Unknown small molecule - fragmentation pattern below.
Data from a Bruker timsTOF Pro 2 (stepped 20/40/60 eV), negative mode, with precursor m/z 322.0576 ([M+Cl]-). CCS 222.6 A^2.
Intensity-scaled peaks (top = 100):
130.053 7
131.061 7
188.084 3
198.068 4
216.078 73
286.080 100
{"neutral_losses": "ClH (hydrogen chloride) to 286.080", "formula": "C12H12F3N3O2", "name": "5-methyl-N-[(2S)-3,3,3-trifluoro-2-hydroxypropyl]imidazo[1,5-a]pyridine-6-carboxamide", "smiles": "Cc1c(C(=O)NCC(O)C(F)(F)F)ccc2cncn12"}
